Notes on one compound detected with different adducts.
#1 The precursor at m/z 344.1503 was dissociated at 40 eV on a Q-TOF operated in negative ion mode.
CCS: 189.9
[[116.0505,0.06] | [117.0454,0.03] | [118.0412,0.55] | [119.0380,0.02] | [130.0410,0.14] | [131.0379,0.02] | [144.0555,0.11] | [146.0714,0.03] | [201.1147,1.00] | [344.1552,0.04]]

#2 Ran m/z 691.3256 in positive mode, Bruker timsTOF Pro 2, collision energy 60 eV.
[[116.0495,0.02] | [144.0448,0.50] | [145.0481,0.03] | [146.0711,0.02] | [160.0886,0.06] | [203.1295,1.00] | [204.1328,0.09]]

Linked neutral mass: 345.1576 from 344.1503 as [M-H]-, 345.1592 from 691.3256 as [2M+H]+
Which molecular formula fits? C20H19N5O. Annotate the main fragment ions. from the [M-H]- precursor, 201.1147 C11H13N4-; 144.0555 C8H6N3-; 130.0410 C7H4N3-; 118.0412 C6H4N3-; 116.0505 C8H6N-. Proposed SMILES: N#Cc1cccnc1N1CCCN(C(=O)c2c[nH]c3ccccc23)CC1.
